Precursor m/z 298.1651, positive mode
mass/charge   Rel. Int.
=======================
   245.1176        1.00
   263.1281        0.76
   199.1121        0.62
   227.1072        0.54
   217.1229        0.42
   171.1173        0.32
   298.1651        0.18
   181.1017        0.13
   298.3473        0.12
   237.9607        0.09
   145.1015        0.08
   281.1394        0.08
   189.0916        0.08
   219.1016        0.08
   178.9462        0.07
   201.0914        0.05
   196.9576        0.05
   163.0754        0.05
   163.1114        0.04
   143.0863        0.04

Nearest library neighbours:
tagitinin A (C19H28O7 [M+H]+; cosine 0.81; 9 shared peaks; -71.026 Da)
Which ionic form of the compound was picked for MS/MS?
[M+NH4]+
Predicted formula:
C15H20O5
Predicted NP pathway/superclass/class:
Terpenoids; Sesquiterpenoids; Eudesmane sesquiterpenoids
Substructures:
lactone, aldehyde, alcohol
Structure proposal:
C=C1C(=O)OC2C1C(O)CC1(C)C(O)CCC(C=O)C21
Which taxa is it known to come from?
Centaurea zuccariniana
MS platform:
Orbitrap ID-X
Collision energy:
20% (normalized)
